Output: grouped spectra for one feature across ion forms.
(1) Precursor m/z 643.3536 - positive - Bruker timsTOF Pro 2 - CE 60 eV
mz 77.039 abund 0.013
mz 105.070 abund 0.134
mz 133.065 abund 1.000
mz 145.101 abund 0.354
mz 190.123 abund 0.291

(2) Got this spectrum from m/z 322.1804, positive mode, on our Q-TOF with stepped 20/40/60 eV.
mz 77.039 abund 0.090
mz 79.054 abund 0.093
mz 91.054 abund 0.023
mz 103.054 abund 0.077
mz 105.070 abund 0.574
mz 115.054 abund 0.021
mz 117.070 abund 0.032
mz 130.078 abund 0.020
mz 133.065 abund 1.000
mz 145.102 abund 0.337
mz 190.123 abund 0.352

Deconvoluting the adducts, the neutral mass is 321.1732 from 643.3536 as [2M+H]+; 321.1731 from 322.1804 as [M+H]+.
Composition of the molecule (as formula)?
C21H23NO2
Major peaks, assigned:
from the [2M+H]+ precursor, 190.123 C12H16NO+; 145.101 C11H13+; 133.065 C9H9O+; 105.070 C8H9+
Enter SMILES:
O=C(Cc1ccc2c(c1)CCCC2)NC1CCOc2ccccc21
